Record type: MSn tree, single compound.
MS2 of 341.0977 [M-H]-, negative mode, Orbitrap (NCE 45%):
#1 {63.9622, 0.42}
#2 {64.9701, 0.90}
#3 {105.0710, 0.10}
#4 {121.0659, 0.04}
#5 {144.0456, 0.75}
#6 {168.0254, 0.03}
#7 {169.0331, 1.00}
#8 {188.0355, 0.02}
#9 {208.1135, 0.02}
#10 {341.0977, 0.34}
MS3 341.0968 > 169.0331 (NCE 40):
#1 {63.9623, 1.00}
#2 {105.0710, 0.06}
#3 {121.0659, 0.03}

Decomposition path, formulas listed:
C18H17N2O3S- -(C10H8N2O)-> C8H9O2S-
- MolecularFormula: C18H18N2O3S
- Structure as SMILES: Cc1ccc(S(=O)(=O)NCc2cncc(-c3ccco3)c2)cc1C
